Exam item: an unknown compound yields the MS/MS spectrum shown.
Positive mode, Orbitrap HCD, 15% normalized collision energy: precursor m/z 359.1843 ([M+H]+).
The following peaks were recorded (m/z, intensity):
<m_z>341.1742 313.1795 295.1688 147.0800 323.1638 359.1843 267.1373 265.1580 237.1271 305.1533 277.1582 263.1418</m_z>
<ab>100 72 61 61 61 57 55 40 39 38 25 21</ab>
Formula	C21H26O5
Groups	ketone, alcohol, steroid-type tetracycle
Name	prednisone
Smiles	CC12C=CC(=O)C=C1CCC1C2C(=O)CC2(C)C1CCC2(O)C(=O)CO
